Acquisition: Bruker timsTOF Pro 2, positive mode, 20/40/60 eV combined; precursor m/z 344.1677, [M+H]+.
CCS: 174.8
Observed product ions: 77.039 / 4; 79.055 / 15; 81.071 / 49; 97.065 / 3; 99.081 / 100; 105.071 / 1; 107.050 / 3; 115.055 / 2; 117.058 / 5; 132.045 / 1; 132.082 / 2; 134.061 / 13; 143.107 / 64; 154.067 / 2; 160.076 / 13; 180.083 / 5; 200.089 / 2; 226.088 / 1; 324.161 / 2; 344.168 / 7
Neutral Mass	343.1595
Precursor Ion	C17H24F2NO4+
Fragments	143.107 C8H15O2+, 134.061 C8H8NO+, 99.081 C6H11O+, 81.071 C6H9+
Formula	C17H23F2NO4
Rdbe	6
Groups	amide, benzene ring
Smiles	Cc1cccc(OC(F)F)c1NC(=O)C(C)OCC1CCCCO1
Name	N-[2-(difluoromethoxy)-6-methylphenyl]-2-[(oxan-2-yl)methoxy]propanamide
